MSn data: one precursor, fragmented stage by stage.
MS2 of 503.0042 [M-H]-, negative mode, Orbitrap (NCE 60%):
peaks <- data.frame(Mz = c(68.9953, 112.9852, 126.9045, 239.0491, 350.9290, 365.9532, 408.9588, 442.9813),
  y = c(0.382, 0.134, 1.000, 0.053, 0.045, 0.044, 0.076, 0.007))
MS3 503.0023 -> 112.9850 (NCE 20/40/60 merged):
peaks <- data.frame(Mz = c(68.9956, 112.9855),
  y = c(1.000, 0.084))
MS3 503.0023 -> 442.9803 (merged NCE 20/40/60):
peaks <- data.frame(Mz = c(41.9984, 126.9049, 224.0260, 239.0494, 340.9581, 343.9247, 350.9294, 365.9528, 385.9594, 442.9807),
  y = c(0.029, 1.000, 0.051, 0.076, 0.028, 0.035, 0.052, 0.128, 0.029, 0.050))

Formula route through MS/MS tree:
C17H14F2IN4O4- -(C2H4O2)-> C15H10F2IN4O2-
- Best-fit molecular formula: C17H15F2IN4O4
- Which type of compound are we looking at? Organoheterocyclic compounds > Pyridopyrimidines > Pyrido2,3-dpyrimidines
- Annotated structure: Cn1c(=O)c(F)c(Nc2ccc(I)cc2F)c2c(=O)n(CC(O)CO)cnc21
